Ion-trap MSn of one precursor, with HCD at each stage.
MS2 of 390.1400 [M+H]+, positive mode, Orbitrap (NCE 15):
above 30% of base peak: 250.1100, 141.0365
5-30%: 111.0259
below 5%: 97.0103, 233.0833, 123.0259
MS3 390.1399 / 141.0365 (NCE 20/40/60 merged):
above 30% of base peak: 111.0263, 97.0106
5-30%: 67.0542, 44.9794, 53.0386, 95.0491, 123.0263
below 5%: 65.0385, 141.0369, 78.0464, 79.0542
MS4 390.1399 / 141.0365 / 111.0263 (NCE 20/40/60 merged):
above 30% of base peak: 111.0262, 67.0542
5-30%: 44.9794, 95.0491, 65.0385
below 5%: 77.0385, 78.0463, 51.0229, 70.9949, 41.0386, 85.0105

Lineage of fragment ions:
C18H21FN5O2S+, minus C11H12FN5O gives C7H9OS+, minus CH2O gives C6H7S+
- Formula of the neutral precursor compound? C18H20FN5O2S
- Any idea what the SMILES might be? Cc1c(NC(=O)NC(CCO)c2cccs2)nnn1Cc1ccccc1F
